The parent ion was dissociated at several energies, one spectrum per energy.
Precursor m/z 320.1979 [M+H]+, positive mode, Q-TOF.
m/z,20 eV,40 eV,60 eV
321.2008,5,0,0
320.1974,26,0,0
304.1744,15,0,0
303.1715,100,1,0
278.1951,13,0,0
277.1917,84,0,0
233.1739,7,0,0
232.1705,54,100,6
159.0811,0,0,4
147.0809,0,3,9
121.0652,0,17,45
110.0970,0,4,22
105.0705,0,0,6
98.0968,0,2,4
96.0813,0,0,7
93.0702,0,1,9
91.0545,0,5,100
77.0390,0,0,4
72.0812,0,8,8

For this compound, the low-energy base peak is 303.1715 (C17H23N2O3+) and the high-energy base peak is 91.0545 (C7H7+).
Question: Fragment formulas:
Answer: 303.1715 C17H23N2O3+, 277.1917 C16H25N2O2+, 232.1705 C15H22NO+, 121.0652 C8H9O+, 110.0970 C7H12N+, 91.0545 C7H7+
Question: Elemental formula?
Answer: C17H25N3O3
Question: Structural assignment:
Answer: COc1ccccc1CC1CCCN(C(C)C(=O)NC(N)=O)C1
Question: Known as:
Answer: (2-{3-[(2-methoxyphenyl)methyl]piperidin-1-yl}propanoyl)urea
